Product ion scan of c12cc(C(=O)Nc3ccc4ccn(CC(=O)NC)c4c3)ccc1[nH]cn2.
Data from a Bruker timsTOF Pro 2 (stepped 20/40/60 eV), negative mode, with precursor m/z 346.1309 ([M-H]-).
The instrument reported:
116.0377 28 C7H4N2-
117.0460 88 C7H5N2-
130.0531 6 C8H6N2-
143.0614 6 C9H7N2-
273.0788 3 C16H9N4O-
287.0933 23 C17H11N4O-
289.1078 5 C17H13N4O-
300.1301 5
315.0900 25 C18H11N4O2-
346.1308 100 C19H16N5O2-
Ion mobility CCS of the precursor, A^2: 176.8
